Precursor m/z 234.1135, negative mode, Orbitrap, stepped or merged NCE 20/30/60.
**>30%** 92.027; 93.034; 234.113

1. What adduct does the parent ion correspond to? [M-H]-
2. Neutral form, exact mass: 235.1208
3. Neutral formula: C13H17NO3
4. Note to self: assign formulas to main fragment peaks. 93.034 C6H5O-; 92.027 C6H4O-
5. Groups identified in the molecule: carboxylic acid, tertiary amine, benzene ring, piperidine
6. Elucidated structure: CN1CCC(Oc2ccc(C(=O)O)cc2)CC1
